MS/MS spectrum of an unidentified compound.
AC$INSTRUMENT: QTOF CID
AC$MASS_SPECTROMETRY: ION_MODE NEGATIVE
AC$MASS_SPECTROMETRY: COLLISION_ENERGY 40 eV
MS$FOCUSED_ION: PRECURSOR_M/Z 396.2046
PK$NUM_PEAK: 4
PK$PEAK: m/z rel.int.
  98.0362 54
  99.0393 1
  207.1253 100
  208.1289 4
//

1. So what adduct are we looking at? [M-H]-
2. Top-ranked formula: C21H27N5O3
3. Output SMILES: Cn1c(C2C(C3CC3)CCN2C(=O)NCc2ccc3c(c2)COCC3)n[nH]c1=O
